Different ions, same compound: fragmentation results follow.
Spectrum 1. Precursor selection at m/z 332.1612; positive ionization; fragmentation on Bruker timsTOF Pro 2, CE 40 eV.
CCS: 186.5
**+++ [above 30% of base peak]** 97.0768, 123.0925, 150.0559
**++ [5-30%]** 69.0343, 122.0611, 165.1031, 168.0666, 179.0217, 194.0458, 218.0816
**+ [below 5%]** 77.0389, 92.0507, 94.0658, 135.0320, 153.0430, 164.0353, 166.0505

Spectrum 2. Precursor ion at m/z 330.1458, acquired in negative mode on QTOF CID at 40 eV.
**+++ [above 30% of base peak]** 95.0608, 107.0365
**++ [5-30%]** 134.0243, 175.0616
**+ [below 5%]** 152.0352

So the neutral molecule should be 331.1539 from 332.1612 as [M+H]+; 331.1531 from 330.1458 as [M-H]-.
{"formula": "C17H21N3O4", "fragments": "from the [M-H]- precursor, 152.0352 C7H6NO3-; 134.0243 C7H4NO2-; 95.0608 C5H7N2-", "smiles": "COc1cc(C(=O)O)ccc1NC(=O)CC(C)n1nc(C)cc1C"}
